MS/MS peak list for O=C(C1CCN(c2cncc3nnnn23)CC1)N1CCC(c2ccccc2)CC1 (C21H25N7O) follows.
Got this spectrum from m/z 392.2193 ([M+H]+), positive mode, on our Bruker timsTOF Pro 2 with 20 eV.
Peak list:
>30%: m/z 162.128 [C11H16N+] 175.098 203.093 364.214
5-30%: m/z 133.076 [C8H9N2+] 148.087 256.170 [C17H22NO+] 295.181 322.192 337.204 392.220 [C21H26N7O+]
<5%: m/z 175.062
